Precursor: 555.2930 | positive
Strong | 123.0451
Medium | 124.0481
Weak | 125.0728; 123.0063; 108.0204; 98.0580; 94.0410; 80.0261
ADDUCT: [2M+H]+
NEUTRAL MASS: 277.1426
FORMULA: C14H19N3O3
SMILES: CCc1occc1C(=O)N1CCC2C(C1)NC(=O)N2C
INSTRUMENT: Bruker timsTOF Pro 2
COLLISION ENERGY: 60 eV
CCS: 221.7
